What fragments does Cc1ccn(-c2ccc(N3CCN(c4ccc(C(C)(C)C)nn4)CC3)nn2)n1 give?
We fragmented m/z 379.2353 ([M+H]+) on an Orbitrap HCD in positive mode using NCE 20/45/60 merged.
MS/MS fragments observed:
57.0698; I=2
107.0602; I=2
148.0867; I=5
162.1024; I=2
163.1101; I=20
178.1337; I=62
189.1258; I=4
202.1085; I=43
204.1494; I=10
228.1242; I=16
379.2348; I=100
